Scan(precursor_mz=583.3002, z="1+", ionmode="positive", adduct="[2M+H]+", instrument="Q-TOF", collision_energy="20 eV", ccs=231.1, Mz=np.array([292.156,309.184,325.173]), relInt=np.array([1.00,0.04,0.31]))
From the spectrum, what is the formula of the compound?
C16H21NO4
